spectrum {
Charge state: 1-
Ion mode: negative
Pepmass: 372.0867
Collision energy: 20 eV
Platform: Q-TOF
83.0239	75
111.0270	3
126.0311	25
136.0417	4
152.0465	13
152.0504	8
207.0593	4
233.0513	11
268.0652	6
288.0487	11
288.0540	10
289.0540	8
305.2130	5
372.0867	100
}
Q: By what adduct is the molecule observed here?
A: [M-H]-
Q: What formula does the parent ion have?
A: C17H15ClN5O3-
Q: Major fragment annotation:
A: 152.0465 C6H6N3O2-, 126.0311 C4H4N3O2-, 83.0239 C3H3N2O-
Q: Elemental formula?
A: C17H16ClN5O3
Q: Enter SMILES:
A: O=C(Nc1ccon1)N1CCCC(c2nc(-c3ccc(Cl)cc3)no2)C1
